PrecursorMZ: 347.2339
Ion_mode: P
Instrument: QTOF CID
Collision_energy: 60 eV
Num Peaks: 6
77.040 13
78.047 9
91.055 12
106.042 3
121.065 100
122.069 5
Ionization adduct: [M+H]+. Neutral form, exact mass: 346.2256. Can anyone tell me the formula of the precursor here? C20H31N2O3+. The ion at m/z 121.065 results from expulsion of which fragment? C12H22N2O2. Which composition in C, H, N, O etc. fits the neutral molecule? C20H30N2O3. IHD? 7. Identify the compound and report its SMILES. COCC1(C(=O)N2CCCN(Cc3ccc(OC)cc3)CC2)CCC1.
